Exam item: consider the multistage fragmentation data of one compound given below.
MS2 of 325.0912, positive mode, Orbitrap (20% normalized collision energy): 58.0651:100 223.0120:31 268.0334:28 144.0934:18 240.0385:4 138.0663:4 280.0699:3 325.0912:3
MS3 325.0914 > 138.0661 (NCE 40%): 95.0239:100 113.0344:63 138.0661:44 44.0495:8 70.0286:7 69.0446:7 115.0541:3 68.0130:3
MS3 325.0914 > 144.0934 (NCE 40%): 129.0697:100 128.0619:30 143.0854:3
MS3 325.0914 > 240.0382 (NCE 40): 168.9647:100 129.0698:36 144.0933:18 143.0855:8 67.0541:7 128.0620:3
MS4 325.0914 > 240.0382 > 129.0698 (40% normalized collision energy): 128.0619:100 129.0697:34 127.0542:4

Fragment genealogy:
C15H22BrN2O+ -(C4H10BrN2O)-> C11H12+
C15H22BrN2O+ -(C4H7NO)-> C11H15BrN+ -(CH6BrN)-> C10H9+
Q: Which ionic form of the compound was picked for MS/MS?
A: [M+H]+
Q: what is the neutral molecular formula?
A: C15H21BrN2O
Q: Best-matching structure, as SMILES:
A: CC(C)(N)C(=O)NCC1(Cc2cccc(Br)c2)CC1
